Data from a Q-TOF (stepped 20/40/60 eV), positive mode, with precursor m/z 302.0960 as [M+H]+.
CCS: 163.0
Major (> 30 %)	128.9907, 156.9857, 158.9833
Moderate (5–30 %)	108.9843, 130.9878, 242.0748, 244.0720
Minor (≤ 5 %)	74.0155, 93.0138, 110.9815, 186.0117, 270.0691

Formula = C14H17ClFNO3
Name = methyl 2-[(2-chloro-4-fluorophenyl)formamido]-4-methylpentanoate
Smiles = COC(=O)C(CC(C)C)NC(=O)c1ccc(F)cc1Cl
